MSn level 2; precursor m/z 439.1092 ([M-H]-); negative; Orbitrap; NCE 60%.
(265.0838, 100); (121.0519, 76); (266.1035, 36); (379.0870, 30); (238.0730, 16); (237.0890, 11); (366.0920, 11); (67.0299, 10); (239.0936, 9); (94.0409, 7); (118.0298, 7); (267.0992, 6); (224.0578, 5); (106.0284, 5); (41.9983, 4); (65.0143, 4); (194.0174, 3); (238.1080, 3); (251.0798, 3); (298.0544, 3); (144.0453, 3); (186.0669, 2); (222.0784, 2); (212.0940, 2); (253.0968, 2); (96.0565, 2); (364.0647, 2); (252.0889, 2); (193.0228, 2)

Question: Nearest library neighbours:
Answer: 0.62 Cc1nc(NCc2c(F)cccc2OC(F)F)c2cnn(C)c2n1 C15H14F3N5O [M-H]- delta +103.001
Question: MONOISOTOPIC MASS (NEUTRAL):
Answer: 440.1164
Question: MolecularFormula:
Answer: C21H18ClFN6O2
Question: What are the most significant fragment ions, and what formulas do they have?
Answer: 379.0870 C19H13ClFN6-; 266.1035 C14H12N5O-; 265.0838 C13H9N6O-
Question: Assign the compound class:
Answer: Organoheterocyclic compounds > Diazines > Pyrimidines and pyrimidine derivatives
Question: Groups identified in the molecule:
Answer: alcohol; benzene ring; pyridine; pyrazole; pyrimidine; aryl fluoride; aryl chloride
Question: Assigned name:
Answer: Ravoxertinib
Question: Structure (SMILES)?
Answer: c1c(C(CO)n2ccc(-c3ccnc(Nc4ccnn4C)n3)cc2=O)ccc(Cl)c1F
